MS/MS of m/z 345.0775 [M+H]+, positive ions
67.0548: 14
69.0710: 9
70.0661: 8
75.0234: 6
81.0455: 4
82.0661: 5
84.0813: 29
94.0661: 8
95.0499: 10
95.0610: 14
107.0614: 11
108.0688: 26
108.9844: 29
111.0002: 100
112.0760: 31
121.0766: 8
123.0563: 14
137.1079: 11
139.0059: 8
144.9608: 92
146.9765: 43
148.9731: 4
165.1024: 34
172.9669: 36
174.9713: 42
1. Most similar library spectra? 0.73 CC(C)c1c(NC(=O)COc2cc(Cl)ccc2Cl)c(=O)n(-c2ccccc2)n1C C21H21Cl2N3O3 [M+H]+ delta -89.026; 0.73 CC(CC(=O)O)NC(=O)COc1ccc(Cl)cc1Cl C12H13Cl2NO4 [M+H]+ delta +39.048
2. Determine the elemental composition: C15H18Cl2N2O3
3. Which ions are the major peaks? 174.9713 C7H5Cl2O+, 165.1024 C9H13N2O+, 146.9765 C6H5Cl2+, 144.9608 C6H3Cl2+, 112.0760 C6H10NO+, 111.0002 C6H4Cl+, 108.9844 C6H2Cl+, 84.0813 C5H10N+
4. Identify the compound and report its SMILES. C(=O)(CCOc1cc(Cl)ccc1Cl)NCC1CCCC(=O)N1
5. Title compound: 3-(2,5-dichlorophenoxy)-N-{[(2R)-6-oxopiperidin-2-yl]methyl}propanamide
6. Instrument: Bruker timsTOF Pro 2
7. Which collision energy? 60 eV
8. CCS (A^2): 178.5
